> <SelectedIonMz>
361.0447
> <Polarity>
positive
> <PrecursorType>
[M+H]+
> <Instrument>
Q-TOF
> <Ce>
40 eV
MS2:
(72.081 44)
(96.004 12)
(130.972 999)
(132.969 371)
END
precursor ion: C14H18ClN2O3S2+
formula: C14H17ClN2O3S2
rdbe: 7
smiles: CCN(CC)S(=O)(=O)c1ccc(=O)n(Cc2ccc(Cl)s2)c1
